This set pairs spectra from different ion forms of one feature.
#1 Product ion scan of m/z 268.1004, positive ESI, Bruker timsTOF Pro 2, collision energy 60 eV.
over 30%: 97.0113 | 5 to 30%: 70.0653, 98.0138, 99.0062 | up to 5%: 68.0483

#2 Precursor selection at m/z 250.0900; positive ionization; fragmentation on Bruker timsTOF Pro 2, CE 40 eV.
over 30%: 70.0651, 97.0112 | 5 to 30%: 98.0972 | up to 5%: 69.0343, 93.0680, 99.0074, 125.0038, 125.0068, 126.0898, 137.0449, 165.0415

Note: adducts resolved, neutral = 267.0931 from 268.1004 as [M+H]+; 267.0933 from 250.0900 as [M+H-H2O]+.
Elemental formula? C13H17NO3S
Peak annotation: from the [M+H]+ precursor, 97.0113 C5H5S+; 70.0653 C4H8N+
Structure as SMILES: CC(CN(C(=O)Cc1ccsc1)C1CC1)C(=O)O
Best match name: 3-[N-cyclopropyl-2-(thiophen-3-yl)acetamido]-2-methylpropanoic acid
